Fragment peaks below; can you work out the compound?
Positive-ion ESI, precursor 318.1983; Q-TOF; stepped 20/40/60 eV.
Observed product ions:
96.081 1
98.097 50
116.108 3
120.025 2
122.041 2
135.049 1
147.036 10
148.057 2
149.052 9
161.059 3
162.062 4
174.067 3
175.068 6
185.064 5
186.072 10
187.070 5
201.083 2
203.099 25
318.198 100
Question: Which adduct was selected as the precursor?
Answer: [M+H]+
Question: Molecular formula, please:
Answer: C18H24FN3O
Question: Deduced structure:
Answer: N#Cc1cc(F)ccc1N1CCC(OCCN2CCCC2)CC1
Question: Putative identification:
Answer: 5-fluoro-2-{4-[2-(pyrrolidin-1-yl)ethoxy]piperidin-1-yl}benzonitrile
